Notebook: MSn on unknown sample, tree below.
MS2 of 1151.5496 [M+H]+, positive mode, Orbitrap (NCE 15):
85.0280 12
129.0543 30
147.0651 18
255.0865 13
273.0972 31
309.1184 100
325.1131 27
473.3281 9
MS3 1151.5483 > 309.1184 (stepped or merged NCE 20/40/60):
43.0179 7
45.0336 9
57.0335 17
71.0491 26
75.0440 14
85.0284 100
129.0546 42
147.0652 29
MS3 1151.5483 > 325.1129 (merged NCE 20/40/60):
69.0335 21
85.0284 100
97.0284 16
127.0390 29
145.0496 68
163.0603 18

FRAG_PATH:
C54H87O26+ -(C42H66O17)-> C12H21O9+
C54H87O26+ -(C42H66O16)-> C12H21O10+
Formula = C54H86O26
Class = Prenol lipids / Terpene glycosides
Smiles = CC12CCC3(C(=O)OC4OC(COC5OC(CO)C(OC6OC(C)C(O)C(O)C6O)C(O)C5O)C(O)C(O)C4OC4OC(CO)C(O)C(O)C4O)C(O)CC(C)(C)CC3C1=CCC1C3(C)CC(O)C(O)C(C)(C(=O)O)C3CCC12C
